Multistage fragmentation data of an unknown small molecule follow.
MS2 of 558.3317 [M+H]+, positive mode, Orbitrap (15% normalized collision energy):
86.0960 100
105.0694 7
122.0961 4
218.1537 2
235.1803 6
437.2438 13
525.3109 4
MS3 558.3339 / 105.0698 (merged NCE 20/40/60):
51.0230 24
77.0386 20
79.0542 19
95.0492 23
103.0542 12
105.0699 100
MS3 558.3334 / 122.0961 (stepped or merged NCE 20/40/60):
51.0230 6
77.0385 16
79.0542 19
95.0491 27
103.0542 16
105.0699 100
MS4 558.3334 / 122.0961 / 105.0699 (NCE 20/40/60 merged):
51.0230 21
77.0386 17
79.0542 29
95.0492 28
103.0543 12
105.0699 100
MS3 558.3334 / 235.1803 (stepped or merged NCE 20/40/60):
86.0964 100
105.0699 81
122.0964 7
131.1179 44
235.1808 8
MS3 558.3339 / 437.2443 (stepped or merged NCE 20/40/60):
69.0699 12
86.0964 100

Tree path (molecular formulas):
C34H44N3O4+, minus C26H35N3O4 gives C8H9+
C34H44N3O4+, minus C26H32N2O4 gives C8H12N+, minus H3N gives C8H9+
C34H44N3O4+, minus C20H21NO3 gives C14H23N2O+
C34H44N3O4+, minus C8H11N gives C26H33N2O4+
Formula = C34H43N3O4
Smiles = Cc1cc(CCCC(CC(=O)NO)C(=O)NC(C(=O)NC(C)c2ccccc2)C(C)(C)C)ccc1-c1ccccc1
